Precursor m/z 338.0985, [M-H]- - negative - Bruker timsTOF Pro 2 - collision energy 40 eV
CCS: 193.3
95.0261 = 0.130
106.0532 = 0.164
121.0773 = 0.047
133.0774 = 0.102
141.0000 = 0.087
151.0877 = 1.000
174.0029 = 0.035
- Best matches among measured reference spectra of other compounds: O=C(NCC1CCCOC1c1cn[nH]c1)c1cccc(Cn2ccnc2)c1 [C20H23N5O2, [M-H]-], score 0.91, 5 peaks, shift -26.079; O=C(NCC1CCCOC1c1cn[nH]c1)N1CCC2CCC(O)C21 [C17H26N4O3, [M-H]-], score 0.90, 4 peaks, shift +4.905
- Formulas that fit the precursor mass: C10H21F4N3OS2 (-1.3 ppm), C15H18FN3O3S (+1.4 ppm), C9H20F3N3O5S (-5.3 ppm), C8H18F4N5O3P (-7.6 ppm); 74 CHNOPSFCl formulas within 10 ppm
- Suggest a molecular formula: C15H18FN3O3S
- Going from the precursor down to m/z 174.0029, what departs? C9H12N2O
- Write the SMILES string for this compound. O=S(=O)(NCC1CCCOC1c1cn[nH]c1)c1ccccc1F
